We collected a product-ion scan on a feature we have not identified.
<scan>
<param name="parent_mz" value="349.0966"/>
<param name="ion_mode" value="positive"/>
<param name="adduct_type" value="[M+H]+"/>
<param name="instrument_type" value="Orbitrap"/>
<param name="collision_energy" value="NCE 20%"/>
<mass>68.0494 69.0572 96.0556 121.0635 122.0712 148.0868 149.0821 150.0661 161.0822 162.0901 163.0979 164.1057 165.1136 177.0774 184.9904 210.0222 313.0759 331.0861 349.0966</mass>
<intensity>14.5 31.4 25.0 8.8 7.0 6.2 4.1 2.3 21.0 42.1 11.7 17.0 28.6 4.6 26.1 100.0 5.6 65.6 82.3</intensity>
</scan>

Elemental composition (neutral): C15H16N4O4S
Elucidated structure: O=C(O)c1ccccc1S(=O)(=O)N1CCN(c2cnccn2)CC1
